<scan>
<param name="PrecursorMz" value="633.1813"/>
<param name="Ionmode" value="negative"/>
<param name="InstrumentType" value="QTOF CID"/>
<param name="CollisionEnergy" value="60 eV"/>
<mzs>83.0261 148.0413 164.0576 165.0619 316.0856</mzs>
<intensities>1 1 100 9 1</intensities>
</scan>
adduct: [2M-H]-
formula: C14H15N5O2S
smiles: COc1cccc(CSCc2cc(=O)n3nc(N)[nH]c3n2)c1
name: 2-amino-5-({[(3-methoxyphenyl)methyl]sulfanyl}methyl)-3H,7H-[1,2,4]triazolo[1,5-a]pyrimidin-7-one
